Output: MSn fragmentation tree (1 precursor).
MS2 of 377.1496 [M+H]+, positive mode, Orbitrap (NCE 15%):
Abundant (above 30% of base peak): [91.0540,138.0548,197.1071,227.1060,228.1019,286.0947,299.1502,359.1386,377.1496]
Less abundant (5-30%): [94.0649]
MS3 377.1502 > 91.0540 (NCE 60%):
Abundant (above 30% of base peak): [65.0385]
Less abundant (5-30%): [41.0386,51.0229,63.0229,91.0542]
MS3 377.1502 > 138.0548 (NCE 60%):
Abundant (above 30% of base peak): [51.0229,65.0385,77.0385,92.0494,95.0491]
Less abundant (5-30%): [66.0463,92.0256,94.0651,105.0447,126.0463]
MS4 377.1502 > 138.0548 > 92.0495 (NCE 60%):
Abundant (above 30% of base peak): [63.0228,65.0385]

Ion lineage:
C22H21N2O4+ -(C15H14N2O4)-> C7H7+
C22H21N2O4+ -(C15H13NO2)-> C7H8NO2+ -(CH2O2)-> C6H6N+
FORMULA	C22H20N2O4
SMILES	COc1cccc(C=NNc2ccccc2C(=O)O)c1OCc1ccccc1
